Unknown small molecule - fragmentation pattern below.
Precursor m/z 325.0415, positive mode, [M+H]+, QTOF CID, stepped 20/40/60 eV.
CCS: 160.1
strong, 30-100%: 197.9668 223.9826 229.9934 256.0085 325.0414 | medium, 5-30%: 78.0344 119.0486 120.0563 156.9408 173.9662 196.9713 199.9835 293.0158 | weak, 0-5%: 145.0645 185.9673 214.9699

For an [M+H]+ ion, the uncharged species has mass 325.0415 - 1.0073 = 324.0342 Da.
Allowing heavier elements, C11H13BrN6O fits at +2.5 ppm (RDBE 8).
Interpretation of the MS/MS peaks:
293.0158 C10H10BrN6+, loss of methanol (CH4O)
256.0085 C9H11BrN3O+, loss of C2H3N3
229.9934 C7H9BrN3O+, loss of C4H5N3
223.9826 C8H7BrN3+, loss of C3H7N3O
197.9668 C6H5BrN3+, loss of C5H9N3O
Substructures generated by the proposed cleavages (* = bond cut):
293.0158 *C1CC(c2ncn[nH]2)N(c2ncc(Br)cn2)C1
256.0085 *C1CC(OC)CN1c1ncc(Br)cn1
229.9934 *C(CN(*)c1ncc(Br)cn1)OC
223.9826 *C1CC(*)N(c2ncc(Br)cn2)C1
Identity: 5-bromo-2-[(2S,4R)-4-methoxy-2-(1H-1,2,4-triazol-5-yl)pyrrolidin-1-yl]pyrimidine, C11H13BrN6O, structure C1(c2ncn[nH]2)CC(OC)CN1c1ncc(Br)cn1.
